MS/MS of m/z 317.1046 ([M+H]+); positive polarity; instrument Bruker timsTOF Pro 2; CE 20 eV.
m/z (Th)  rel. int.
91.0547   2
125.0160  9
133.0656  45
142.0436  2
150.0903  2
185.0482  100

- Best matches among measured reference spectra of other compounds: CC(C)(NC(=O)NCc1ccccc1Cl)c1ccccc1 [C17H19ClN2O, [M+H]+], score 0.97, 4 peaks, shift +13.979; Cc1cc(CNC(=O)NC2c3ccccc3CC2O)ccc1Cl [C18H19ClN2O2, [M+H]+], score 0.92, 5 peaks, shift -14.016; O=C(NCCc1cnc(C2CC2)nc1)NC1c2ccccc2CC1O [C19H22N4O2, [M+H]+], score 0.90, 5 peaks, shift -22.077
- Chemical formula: C17H17ClN2O2
- Main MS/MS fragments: 185.0482 C8H10ClN2O+; 133.0656 C9H9O+; 125.0160 C7H6Cl+
- Fingerprint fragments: 125.0160 = chlorobenzyl; 91.0547 = benzyl/tropylium
- Annotation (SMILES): O=C(NCc1cccc(Cl)c1)NC1c2ccccc2CC1O
